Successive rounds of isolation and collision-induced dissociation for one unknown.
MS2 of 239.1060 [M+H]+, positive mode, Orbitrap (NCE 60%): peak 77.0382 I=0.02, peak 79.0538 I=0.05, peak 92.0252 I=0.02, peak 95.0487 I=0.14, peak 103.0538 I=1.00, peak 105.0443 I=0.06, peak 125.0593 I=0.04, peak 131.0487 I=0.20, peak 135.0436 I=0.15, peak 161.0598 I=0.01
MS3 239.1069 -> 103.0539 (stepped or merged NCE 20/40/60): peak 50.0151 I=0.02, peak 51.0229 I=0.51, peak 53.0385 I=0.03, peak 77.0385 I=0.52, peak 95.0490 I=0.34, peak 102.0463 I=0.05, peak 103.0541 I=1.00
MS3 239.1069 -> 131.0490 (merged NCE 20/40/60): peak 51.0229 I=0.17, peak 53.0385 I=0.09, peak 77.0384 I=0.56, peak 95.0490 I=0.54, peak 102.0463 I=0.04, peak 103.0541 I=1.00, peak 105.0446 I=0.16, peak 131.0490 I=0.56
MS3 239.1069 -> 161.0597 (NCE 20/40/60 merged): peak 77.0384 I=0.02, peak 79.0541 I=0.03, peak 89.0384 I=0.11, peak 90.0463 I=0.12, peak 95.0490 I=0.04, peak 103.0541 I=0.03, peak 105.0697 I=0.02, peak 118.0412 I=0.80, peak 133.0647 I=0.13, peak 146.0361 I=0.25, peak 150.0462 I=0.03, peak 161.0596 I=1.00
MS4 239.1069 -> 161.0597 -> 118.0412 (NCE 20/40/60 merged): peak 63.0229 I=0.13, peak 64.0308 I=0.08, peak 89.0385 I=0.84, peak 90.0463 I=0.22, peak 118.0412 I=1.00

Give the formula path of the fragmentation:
C16H15O2+ -(C8H8O2)-> C8H7+
C16H15O2+ -(C7H8O)-> C9H7O+
C16H15O2+ -(C6H6)-> C10H9O2+ -(C2H3O)-> C8H6O+
1. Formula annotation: C16H14O2
2. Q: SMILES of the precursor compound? c1(C(=O)C=Cc2ccccc2)ccc(OC)cc1
3. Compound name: 4'-Methoxychalcone
